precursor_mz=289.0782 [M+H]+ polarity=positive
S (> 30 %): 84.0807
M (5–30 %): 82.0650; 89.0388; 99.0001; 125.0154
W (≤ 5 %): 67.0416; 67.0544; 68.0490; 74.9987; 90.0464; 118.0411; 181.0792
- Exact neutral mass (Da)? 288.0699
- Formula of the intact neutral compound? C12H17ClN2O2S
- Interpreted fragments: 125.0154 C7H6Cl+; 84.0807 C5H10N+; 82.0650 C5H8N+
- Proposed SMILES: Cc1ccc(S(=O)(=O)NC2CCNCC2)c(Cl)c1
- Which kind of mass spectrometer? Bruker timsTOF Pro 2
- CE: 60 eV
- Collision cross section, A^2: 164.3
